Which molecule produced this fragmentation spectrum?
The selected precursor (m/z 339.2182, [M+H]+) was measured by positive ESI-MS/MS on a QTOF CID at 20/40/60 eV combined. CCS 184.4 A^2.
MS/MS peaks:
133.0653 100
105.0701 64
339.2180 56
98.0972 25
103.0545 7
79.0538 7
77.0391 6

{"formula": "C20H26N4O", "smiles": "c1ccc(C)c(C)c1C(=O)N(Cc1cncnc1)C1CCCNCC1"}
